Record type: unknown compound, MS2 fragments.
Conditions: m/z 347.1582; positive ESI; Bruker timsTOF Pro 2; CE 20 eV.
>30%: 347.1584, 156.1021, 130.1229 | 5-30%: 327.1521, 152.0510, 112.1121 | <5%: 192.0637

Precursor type [M+H]+; M(neutral) = 347.1582 - 1.0073 = 346.1509 Da.
Even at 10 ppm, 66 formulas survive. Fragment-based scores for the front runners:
C11H19FN8O4 -1.2 ppm, 90%
C16H21F3N2O3 +1.4 ppm, 100%
C19H20F2N2O2 +4.7 ppm, 90%
Of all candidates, C16H21F3N2O3 explains the product ions best (+1.4 ppm, RDBE 6).
Breaking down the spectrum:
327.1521 C16H21F2N2O3+, loss of hydrogen fluoride (FH)
156.1021 C8H14NO2+, loss of C8H8F3NO
152.0510 C8H7FNO+, loss of C8H15F2NO2
130.1229 C7H16NO+, loss of C9H6F3NO2
112.1121 C7H14N+, loss of C9H8F3NO3
Possible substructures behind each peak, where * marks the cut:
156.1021 *C(=O)N1CCC(C)(CO)CC1
152.0510 *C(=O)NCc1c(*)cccc1F
130.1229 *N1CCC(C)(CO)CC1
112.1121 *CC1(C)CCN(*)CC1
The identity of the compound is CC1(CO)CCN(C(=O)NCc2c(F)cccc2OC(F)F)CC1, formula C16H21F3N2O3.
